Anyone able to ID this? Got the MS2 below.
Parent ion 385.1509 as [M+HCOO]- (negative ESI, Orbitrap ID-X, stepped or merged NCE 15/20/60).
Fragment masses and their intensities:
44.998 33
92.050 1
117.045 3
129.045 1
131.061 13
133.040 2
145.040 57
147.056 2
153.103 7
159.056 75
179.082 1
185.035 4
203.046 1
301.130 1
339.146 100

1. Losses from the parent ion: CH2O2 (formic acid from the adduct) to 339.146
2. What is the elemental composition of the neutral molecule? C18H20N4O3
3. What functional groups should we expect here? amide, benzene ring, pyrrolidine
4. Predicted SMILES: N1(C(=O)Cn2c(=O)cnc3ccccc32)CCCC1C(=O)NC1CC1
